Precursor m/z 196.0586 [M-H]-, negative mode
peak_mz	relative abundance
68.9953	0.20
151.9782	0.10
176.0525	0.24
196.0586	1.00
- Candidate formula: C7H10F3NO2
- Top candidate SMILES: O=C(O)C1CCN(CC(F)(F)F)C1
- Which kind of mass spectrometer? Orbitrap ID-X
- CE: 20% (normalized)
